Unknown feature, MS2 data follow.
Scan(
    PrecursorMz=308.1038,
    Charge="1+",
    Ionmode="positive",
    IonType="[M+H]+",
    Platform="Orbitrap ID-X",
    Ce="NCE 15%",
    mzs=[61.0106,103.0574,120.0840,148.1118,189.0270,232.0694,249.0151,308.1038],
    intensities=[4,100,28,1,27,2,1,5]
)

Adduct [M+H]+ -> M = 308.1038 - 1.0073 = 307.0965 Da
formula_candidates=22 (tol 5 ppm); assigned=C12H16F3N3OS; error=-0.3 ppm; rdbe=5
Fragment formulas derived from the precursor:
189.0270 C7H4F3N2O+, loss of C5H13NS
120.0840 C5H14NS+, loss of C7H3F3N2O
103.0574 C5H11S+, loss of C7H6F3N3O
61.0106 C2H5S+, loss of C10H12F3N3O
So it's CC(C)SCCNC(=O)Nc1cc(C(F)(F)F)ccn1, which fits C12H16F3N3OS.
